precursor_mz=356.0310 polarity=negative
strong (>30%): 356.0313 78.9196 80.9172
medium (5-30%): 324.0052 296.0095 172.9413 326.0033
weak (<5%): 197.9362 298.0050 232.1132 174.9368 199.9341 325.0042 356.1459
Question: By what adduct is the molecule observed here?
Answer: [M-H]-
Question: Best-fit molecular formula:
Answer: C15H17BrFNO3
Question: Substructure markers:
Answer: 78.9196 = bromide
Question: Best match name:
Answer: methyl 1-(3-bromo-5-fluorobenzamido)cyclohexane-1-carboxylate
Question: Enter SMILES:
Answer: COC(=O)C1(NC(=O)c2cc(F)cc(Br)c2)CCCCC1
Question: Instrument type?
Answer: Bruker timsTOF Pro 2
Question: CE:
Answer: 20/40/60 eV combined
Question: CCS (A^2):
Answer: 174.7
